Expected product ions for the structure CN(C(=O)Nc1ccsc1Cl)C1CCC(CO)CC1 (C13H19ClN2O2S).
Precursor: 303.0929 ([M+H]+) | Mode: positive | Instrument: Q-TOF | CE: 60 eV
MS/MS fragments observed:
67.0551:16[C5H7+] 72.0032:4 77.0396:7 91.0547:5[C7H7+] 93.0706:9[C7H9+] 95.0860:46[C7H11+] 98.0069:14[C4H4NS+] 99.0145:100[C4H5NS+] 101.0032:46 133.9829:18[C4H5ClNS+]
Ion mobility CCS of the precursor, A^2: 165.7
